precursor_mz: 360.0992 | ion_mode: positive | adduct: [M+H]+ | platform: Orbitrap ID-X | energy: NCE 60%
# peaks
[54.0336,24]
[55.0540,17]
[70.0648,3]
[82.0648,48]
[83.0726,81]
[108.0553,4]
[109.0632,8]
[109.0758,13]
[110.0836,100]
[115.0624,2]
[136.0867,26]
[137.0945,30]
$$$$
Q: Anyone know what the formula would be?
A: C15H16F3N3O2S
Q: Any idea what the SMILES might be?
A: O=S(=O)(Nc1cnn2c1CCCC2)c1ccc(CC(F)(F)F)cc1
